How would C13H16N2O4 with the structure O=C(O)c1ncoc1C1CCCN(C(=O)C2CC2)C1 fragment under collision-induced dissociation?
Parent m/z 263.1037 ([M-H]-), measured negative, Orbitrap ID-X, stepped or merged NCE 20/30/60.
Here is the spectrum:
mz,intensity
41.9981,7
52.0188,10
81.0215,4
84.0450,13
122.0607,3
191.1184,21
219.1133,100
263.1032,13
